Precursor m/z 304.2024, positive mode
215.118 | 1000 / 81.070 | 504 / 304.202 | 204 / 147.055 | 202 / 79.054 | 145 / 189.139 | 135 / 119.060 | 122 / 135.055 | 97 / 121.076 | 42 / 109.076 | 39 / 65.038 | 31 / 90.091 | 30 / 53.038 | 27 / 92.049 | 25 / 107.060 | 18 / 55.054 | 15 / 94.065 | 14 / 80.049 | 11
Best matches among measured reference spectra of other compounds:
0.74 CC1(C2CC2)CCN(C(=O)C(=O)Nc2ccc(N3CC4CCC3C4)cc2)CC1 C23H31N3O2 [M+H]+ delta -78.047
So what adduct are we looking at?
[M+H]+
Determine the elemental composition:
C17H25N3O2
What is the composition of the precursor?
C17H26N3O2+
What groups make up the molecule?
alcohol; aniline nitrogen; urea; benzene ring; piperidine; pyrrolidine
Tentative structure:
C12CCC(C1)CN2c1ccccc1NC(=O)NCCC(C)O
MS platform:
Orbitrap ID-X, MSn scans merged into one pseudo-MS2
Energy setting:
stepped or merged NCE 20/30/40/60
